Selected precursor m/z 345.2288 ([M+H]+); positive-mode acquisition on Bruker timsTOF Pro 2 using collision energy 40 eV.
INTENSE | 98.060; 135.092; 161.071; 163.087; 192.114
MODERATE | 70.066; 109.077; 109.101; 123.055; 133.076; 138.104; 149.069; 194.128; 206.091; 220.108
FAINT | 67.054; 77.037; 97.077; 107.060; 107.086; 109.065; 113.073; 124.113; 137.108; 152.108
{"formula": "C19H28N4O2", "smiles": "Cc1c(C2C(C(=O)NCCC3=CCCCC3)CC(=O)N2C)cnn1C"}
